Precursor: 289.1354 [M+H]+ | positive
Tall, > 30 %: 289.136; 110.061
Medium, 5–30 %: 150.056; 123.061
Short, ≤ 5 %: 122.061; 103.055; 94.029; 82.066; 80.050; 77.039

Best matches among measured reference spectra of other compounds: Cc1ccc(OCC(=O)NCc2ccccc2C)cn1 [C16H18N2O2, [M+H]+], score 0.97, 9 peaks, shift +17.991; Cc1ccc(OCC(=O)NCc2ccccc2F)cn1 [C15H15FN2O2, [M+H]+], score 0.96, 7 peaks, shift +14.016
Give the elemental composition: C16H17FN2O2
Parent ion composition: C16H18FN2O2+
MS2 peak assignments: 150.056 C8H8NO2+; 123.061 C8H8F+; 110.061 C6H8NO+
Ring/double-bond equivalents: 9
SMILES: Cc1ccc(OCC(=O)NCc2ccc(C)c(F)c2)cn1
MS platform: Bruker timsTOF Pro 2
Energy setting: 20/40/60 eV combined
Collision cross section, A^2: 163.6
